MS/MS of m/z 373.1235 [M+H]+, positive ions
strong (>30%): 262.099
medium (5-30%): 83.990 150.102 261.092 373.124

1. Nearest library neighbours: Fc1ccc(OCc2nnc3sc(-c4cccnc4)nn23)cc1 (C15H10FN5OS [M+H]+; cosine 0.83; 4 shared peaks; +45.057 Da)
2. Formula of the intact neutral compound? C17H17FN6OS
3. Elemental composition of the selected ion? C17H18FN6OS+
4. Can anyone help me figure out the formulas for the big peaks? 261.092 C11H13N6S+
5. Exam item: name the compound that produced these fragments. 4-fluorophenyl [6-(3-isobutyl-1H-pyrazol-5-yl)[1,2,4]triazolo[3,4-b][1,3,4]thiadiazol-3-yl]methyl ether
6. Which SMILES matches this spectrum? CC(C)Cc1cc(-c2nn3c(COc4ccc(F)cc4)nnc3s2)n[nH]1
7. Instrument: Orbitrap ID-X
8. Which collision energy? NCE 30
